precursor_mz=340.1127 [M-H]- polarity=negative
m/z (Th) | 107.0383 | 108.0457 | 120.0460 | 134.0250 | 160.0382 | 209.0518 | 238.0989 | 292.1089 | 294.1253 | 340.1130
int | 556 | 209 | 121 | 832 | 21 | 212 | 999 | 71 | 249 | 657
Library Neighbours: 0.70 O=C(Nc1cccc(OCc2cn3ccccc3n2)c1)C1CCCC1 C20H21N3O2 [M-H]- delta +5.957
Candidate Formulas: C18H19N3O2S (+0.5 ppm), C18H16F5N (-0.9 ppm), C26H15N (-1.4 ppm), C15H23ClF3NS (+2.3 ppm), C10H15F4N7O2 (-6.9 ppm); 61 CHNOPSFCl formulas within 10 ppm
Formula: C18H19N3O2S
Smiles: CSC(C)C(=O)Nc1cccc(OCc2cn3ccccc3n2)c1
Name: N-[3-({imidazo[1,2-a]pyridin-2-yl}methoxy)phenyl]-2-(methylsulfanyl)propanamide
Instrument: Bruker timsTOF Pro 2
Collision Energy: 20/40/60 eV combined
Ccs: 181.8
